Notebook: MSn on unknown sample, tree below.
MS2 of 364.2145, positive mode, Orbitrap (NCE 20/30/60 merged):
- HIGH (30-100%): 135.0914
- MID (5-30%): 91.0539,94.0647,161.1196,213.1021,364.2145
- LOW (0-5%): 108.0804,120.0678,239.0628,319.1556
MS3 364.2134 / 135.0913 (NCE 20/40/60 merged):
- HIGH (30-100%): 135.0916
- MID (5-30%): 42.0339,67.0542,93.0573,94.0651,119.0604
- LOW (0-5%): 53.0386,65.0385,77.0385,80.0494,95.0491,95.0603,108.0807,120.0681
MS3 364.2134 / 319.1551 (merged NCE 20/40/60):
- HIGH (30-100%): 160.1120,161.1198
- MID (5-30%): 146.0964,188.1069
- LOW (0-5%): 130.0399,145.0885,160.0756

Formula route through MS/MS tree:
C21H26N5O+, minus C13H15N3O gives C8H11N2+
C21H26N5O+, minus C2H7N gives C19H19N4O+
What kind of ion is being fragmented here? [M+H]+
Which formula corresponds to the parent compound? C21H25N5O
Enter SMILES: CCc1c(C(=O)NC2CCCc3nn(C)cc32)cnn1Cc1ccccc1
